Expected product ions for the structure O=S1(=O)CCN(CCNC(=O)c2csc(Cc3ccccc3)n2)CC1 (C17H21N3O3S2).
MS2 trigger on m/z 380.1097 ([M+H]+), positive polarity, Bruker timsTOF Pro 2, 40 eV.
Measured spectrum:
91.0547/21 "C7H7+"
123.0022/35 "C5H3N2S+"
162.0592/47 "C6H12NO2S+"
201.0488/400 "C11H9N2S+"
202.0328/380 "C11H8NOS+"
220.0437/66
245.0754/999 "C13H13N2OS+"
